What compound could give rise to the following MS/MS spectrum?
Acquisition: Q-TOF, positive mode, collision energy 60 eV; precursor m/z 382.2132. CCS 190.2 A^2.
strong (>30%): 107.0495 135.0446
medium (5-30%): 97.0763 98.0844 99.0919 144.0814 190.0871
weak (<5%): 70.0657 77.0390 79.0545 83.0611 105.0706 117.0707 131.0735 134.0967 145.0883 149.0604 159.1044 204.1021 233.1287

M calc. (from [M+H]+): 382.2132 - 1.0073 = 381.2059 Da
Mass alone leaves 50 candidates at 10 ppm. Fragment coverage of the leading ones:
C15H27N9OS 0.0 ppm, 100%
C19H28FN3O4 -1.2 ppm, 100%
C22H27N3O3 +1.8 ppm, 100%
Parsimony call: C22H27N3O3 (+1.8 ppm, RDBE 11) beats C15H27N9OS, which covers the fragments equally but needs more heteroatom kinds.
So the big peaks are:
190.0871 C11H12NO2+, loss of C11H16N2O
144.0814 C10H10N+, loss of C12H18N2O3
135.0446 C8H7O2+, loss of C14H21N3O
107.0495 C7H7O+, loss of C15H21N3O2
99.0919 C5H11N2+, loss of C17H17NO3
98.0844 C5H10N2+, loss of C17H18NO3
97.0763 C5H9N2+, loss of C17H19NO3
Top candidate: 4-[(4-{[(2,6-dimethylphenyl)carbamoyl]methyl}piperazin-1-yl)methyl]benzoic acid, C22H27N3O3, SMILES Cc1cccc(C)c1NC(=O)CN1CCN(Cc2ccc(C(=O)O)cc2)CC1
